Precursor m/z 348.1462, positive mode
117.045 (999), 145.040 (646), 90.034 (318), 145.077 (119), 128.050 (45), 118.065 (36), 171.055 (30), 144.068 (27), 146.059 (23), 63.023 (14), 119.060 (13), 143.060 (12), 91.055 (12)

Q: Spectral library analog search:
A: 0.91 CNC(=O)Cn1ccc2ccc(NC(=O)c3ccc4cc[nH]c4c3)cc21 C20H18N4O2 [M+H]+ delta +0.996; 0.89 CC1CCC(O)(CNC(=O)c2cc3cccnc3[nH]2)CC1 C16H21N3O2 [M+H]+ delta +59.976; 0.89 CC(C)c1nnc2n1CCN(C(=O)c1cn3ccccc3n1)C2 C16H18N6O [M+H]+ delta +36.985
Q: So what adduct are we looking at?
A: [M+H]+
Q: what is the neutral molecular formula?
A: C19H17N5O2
Q: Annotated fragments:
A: 145.077 C9H9N2+, 145.040 C8H5N2O+, 117.045 C7H5N2+
Q: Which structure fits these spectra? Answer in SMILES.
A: CNC(=O)Cn1ccc2ccc(NC(=O)c3cccc4[nH]ncc34)cc21
Q: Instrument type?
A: Bruker timsTOF Pro 2
Q: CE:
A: 60 eV
Q: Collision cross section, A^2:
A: 184.6
